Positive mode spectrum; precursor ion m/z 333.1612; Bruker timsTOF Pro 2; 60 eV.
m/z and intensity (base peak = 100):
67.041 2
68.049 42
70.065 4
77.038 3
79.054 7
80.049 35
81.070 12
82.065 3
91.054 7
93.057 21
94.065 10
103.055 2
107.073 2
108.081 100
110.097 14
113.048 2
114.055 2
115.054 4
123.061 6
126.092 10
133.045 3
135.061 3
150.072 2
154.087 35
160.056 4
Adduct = [M+H]+
Formula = C18H21FN2O3
Fragments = 154.087 C8H12NO2+; 108.081 C7H10N+; 93.057 C6H7N+; 80.049 C5H6N+; 68.049 C4H6N+
Smiles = C1CN(C(=O)C2CCC(C(=O)O)N2C2CC2)Cc2cc(F)ccc21
Name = 1-cyclopropyl-5-(7-fluoro-1,2,3,4-tetrahydroisoquinoline-2-carbonyl)pyrrolidine-2-carboxylic acid
